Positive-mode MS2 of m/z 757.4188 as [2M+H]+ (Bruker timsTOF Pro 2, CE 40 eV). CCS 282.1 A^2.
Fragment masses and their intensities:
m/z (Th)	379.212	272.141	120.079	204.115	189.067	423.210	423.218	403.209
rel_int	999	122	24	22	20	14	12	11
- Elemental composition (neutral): C22H26N4O2
- Which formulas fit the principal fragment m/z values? 379.212 C22H27N4O2+; 272.141 C15H18N3O2+
- Best-matching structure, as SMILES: Cc1cccc(NC2CCN(C(=O)c3ccnc(NC(=O)C4CC4)c3)CC2)c1
- Name: N-(4-{4-[(3-methylphenyl)amino]piperidine-1-carbonyl}pyridin-2-yl)cyclopropanecarboxamide
